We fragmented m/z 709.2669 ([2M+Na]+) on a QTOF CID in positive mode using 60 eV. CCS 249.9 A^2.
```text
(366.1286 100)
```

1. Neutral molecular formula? C17H20F3NO3
